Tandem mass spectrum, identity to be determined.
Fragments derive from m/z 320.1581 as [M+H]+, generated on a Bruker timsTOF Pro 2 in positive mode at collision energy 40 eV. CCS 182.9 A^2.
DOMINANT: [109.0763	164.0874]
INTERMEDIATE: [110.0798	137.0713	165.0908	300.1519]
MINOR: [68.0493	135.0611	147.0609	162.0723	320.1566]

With [M+H]+ as the ion type, we get M = 320.1581 - 1.0073 = 319.1508.
30 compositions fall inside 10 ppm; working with C17H19F2N3O (+3.8 ppm; RDBE 9).
Reading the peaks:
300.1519 C17H19FN3O+, loss of hydrogen fluoride (FH)
164.0874 C10H11FN+, loss of C7H9FN2O
137.0713 C7H9N2O+, loss of C10H11F2N
109.0763 C6H9N2+, loss of C11H11F2NO
Taken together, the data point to Cc1n[nH]c(C)c1CC(=O)N1CCC(F)(c2ccccc2F)C1 (C17H19F2N3O).
